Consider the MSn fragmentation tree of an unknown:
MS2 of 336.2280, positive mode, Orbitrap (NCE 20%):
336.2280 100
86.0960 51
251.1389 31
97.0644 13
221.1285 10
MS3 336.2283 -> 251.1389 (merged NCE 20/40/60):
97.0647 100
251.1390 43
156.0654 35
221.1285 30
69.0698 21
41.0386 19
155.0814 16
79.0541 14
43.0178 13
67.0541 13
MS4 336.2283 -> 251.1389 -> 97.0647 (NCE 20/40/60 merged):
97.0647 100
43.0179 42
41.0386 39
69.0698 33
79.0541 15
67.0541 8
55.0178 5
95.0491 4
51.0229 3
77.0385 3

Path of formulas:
C18H30N3O3+ -(C5H11N)-> C13H19N2O3+ -(C7H10N2O2)-> C6H9O+
{"adduct": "[M+H]+", "formula": "C18H29N3O3", "smiles": "CC(C)c1cc(C(=O)NCC2(N3CCCCC3)CCOCC2)no1"}
